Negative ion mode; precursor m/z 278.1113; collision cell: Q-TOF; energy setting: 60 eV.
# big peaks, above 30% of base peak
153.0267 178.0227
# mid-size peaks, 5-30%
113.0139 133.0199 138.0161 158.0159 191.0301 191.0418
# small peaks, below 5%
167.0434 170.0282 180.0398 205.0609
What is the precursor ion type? [M-H]-. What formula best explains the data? C14H15F2N3O. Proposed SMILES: Fc1cc2c(NCC3CCCOC3)ncnc2cc1F.
